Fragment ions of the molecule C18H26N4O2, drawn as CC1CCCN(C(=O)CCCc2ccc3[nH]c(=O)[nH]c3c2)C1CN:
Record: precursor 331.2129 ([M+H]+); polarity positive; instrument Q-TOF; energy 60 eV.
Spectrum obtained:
**high (>30%)** 147.0560 [C8H7N2O+]
**mid (5-30%)** 67.0542 [C5H7+],84.0809 [C5H10N+],95.0858 [C7H11+],112.1124 [C7H14N+],133.0768 [C8H9N2+],134.0483 [C7H6N2O+],143.0745,157.0766 [C10H9N2+],161.0717 [C9H9N2O+],175.0872 [C10H11N2O+],185.0714 [C11H9N2O+]
